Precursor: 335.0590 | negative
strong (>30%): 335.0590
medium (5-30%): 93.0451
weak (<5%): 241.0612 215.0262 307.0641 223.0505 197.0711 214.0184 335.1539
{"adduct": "[M-H]-", "candidate_formulas": "C19H13ClN2O2 (-0.8 ppm), C13H14F2O8 (+1.8 ppm), C14H13ClF4N2O (+3.0 ppm), C9H16N6O4S2 (-3.5 ppm); 52 CHNOPSFCl formulas within 5 ppm", "formula": "C19H13ClN2O2", "fragments": "93.0451 C5H5N2-", "smiles": "O=C(Nc1ccncc1)c1ccccc1C(=O)c1ccc(Cl)cc1", "instrument": "Orbitrap ID-X", "collision_energy": "NCE 20"}
